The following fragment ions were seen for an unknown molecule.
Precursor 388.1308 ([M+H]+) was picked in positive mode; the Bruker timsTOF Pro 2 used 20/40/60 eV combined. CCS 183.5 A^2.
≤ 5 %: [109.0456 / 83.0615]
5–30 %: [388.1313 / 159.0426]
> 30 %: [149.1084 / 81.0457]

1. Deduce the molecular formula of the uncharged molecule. C17H20F3N3O2S
2. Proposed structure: O=S(=O)(Cc1ccccc1C(F)(F)F)NCc1ccn(C2CCCC2)n1
